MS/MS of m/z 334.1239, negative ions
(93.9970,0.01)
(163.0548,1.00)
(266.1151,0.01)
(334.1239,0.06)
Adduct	[M-H]-
Candidate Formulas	C8H23ClFN7O2S (+1.6 ppm), C14H15F2N7O (+1.7 ppm), C16H21N3O3S (+2.4 ppm), C13H20ClF2N5O (-3.8 ppm); 28 CHNOPSFCl formulas within 5 ppm
Formula	C16H21N3O3S
Precursor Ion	C16H20N3O3S-
Smiles	NS(=O)(=O)CC1CCCN1C(=O)NC1C2Cc3ccccc3C21
Instrument	Orbitrap ID-X
Collision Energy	15% (normalized)
